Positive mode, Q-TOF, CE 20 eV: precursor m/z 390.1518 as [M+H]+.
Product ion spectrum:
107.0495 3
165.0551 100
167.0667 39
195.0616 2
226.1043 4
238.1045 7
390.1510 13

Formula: C21H21F2NO4
Smiles: CN(Cc1ccc(OCC(=O)O)cc1)C(=O)C1(c2c(F)cccc2F)CCC1
